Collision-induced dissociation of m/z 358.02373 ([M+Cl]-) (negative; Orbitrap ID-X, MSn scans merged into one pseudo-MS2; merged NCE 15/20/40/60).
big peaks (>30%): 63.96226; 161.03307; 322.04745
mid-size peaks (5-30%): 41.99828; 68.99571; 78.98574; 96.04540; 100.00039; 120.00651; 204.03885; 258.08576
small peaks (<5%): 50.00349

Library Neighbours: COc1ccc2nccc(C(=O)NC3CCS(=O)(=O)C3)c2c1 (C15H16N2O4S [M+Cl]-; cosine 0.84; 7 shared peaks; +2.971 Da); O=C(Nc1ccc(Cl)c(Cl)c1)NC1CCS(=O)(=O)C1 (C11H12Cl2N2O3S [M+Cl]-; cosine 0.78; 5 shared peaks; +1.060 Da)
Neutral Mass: 323.0551
Formula: C11H12F3N3O3S
Fragments: 322.04745 C11H11F3N3O3S-; 204.03885 C7H5F3N3O-; 161.03307 C6H4F3N2-; 96.04540 C5H6NO-; 78.98574 CH3O2S-; 68.99571 CF3-; 63.96226 O2S-; 41.99828 CNO-
Smiles: Cc1nc(C(=O)NC2CCS(=O)(=O)C2)cc(C(F)(F)F)n1
